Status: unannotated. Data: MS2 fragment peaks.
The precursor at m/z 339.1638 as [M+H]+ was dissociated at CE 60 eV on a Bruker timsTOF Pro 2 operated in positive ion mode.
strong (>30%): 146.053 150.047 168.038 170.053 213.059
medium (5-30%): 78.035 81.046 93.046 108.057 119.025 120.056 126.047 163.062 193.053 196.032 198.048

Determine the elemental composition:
C16H20F2N4O2
Any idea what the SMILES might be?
CC(C)N(C(=O)c1ccc2nnc(C(F)F)n2c1)C1CCOCC1
